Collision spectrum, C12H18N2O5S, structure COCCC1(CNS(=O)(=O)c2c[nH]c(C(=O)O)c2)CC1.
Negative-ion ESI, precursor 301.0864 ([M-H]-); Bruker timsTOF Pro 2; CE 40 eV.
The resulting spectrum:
# M/Z	I
63.9618	4
64.9694	2
65.0267	5
66.0341	83
80.0378	3
81.0216	61
93.0452	7
94.0654	3
112.0762	31
121.0768	15
128.9888	100
153.1032	5
161.1083	6
225.0716	3
257.0974	5
Collision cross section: 165.9
